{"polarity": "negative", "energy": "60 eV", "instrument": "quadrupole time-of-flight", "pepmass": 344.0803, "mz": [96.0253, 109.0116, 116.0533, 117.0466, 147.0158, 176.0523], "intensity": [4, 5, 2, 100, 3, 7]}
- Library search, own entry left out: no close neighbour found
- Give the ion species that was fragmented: [M-H]-
- What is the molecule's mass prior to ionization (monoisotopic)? 345.0871
- Formula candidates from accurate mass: C15H12FN5O4 (+0.7 ppm), C13H14F3N5OS (+1.3 ppm), C18H11N5O3 (+4.0 ppm), C10H21ClN3O6P (+5.6 ppm), C17H15NO7 (+7.9 ppm); 83 CHNOPSFCl formulas within 10 ppm
- Which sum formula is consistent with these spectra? C13H14F3N5OS
- Structure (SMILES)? CC(SCc1nnnn1-c1ccccc1)C(=O)NCC(F)(F)F
